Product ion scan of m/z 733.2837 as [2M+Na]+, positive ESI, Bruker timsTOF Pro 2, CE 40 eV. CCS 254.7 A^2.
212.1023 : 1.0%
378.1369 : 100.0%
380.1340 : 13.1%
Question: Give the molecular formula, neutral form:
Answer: C18H21N5OS
Question: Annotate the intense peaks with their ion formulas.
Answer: 378.1369 C18H21N5NaOS+
